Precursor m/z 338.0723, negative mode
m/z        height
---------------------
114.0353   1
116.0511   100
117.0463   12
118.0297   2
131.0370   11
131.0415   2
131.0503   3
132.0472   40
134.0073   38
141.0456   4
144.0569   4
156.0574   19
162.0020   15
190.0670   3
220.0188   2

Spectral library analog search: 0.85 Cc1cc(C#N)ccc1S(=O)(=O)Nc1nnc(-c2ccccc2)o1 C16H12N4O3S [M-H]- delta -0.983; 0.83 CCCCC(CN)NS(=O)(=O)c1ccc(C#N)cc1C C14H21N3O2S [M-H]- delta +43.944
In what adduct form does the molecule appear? [M-H]-
What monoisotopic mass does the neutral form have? 339.0790
Possible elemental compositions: C14H7F2N9 (+1.0 ppm), C16H13N5O2S (+1.7 ppm), C15H15ClFN3O3 (+2.9 ppm), C10H16Cl2FN7O (+5.4 ppm); 93 CHNOPSFCl formulas within 10 ppm
Formula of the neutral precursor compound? C16H13N5O2S
Identify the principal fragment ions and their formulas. 162.0020 C8H4NOS-; 144.0569 C8H6N3-; 134.0073 C7H4NS-; 116.0511 C8H6N-
Name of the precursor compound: 4-cyano-2-methyl-N-(1-phenyl-1H-1,2,4-triazol-3-yl)benzene-1-sulfonamide
Inferred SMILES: Cc1cc(C#N)ccc1S(=O)(=O)Nc1ncn(-c2ccccc2)n1
Which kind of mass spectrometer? Bruker timsTOF Pro 2
Which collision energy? 60 eV
CCS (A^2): 177.9
